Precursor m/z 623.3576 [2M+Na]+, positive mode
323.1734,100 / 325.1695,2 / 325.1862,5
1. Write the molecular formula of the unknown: C18H24N2O2
2. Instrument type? Bruker timsTOF Pro 2
3. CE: 20/40/60 eV combined
4. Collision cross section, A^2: 249.4
